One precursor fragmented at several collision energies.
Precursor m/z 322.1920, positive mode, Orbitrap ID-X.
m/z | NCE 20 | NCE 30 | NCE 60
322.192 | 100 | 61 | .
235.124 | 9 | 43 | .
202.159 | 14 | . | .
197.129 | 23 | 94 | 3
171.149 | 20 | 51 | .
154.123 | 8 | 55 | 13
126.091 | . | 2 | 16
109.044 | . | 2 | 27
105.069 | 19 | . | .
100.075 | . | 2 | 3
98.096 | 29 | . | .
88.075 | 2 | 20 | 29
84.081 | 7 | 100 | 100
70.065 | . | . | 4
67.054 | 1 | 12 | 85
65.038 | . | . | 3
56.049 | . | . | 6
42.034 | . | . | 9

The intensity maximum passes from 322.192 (C17H25FN3O2+) at low energy to 84.081 (C5H10N+) at high energy.
1. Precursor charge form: [M+H]+
2. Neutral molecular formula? C17H24FN3O2
3. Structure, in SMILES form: O=C(NCc1ccc(F)cc1)NCC1(N2CCOCC2)CCC1
